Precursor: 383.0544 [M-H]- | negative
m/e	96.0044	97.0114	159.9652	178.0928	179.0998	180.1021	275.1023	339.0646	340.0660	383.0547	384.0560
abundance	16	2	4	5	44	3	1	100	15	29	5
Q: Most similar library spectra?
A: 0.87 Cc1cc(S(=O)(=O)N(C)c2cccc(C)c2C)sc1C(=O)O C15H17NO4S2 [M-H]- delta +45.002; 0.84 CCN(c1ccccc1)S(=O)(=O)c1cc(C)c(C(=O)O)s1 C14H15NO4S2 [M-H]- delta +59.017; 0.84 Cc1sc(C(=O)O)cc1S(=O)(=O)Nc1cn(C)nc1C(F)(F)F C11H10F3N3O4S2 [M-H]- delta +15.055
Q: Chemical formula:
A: C16H17FN2O4S2
Q: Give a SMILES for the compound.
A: Cc1sc(C(=O)O)cc1S(=O)(=O)Nc1cc(F)cc(N2CCCC2)c1
Q: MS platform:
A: Bruker timsTOF Pro 2
Q: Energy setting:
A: 20/40/60 eV combined
Q: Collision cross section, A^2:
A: 184.5
